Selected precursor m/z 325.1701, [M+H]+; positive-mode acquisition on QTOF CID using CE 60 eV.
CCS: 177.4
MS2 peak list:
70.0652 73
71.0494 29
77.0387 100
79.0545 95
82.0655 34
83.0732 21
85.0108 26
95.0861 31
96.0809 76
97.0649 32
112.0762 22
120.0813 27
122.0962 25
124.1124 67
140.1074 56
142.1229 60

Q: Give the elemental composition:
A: C15H24N4O2S
Q: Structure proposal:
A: n1nc(C(C)C)sc1CNC(=O)N1CCCC1C1CCCO1
